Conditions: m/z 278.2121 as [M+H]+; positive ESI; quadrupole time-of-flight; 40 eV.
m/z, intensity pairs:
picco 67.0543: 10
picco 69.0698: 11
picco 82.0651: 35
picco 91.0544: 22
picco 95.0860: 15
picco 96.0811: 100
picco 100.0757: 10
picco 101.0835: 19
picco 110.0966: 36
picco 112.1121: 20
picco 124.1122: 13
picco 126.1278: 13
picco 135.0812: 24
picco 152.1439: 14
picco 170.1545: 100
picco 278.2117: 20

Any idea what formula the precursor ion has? C17H28NO2+. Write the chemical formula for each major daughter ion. 170.1545 C10H20NO+, 135.0812 C9H11O+, 112.1121 C7H14N+, 110.0966 C7H12N+, 101.0835 C5H11NO+, 96.0811 C6H10N+, 91.0544 C7H7+, 82.0651 C5H8N+. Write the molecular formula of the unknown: C17H27NO2. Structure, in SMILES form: CCCC1(CO)CCN(CCOc2cccc(C)c2)C1. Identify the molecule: {1-[2-(3-methylphenoxy)ethyl]-3-propylpyrrolidin-3-yl}methanol.
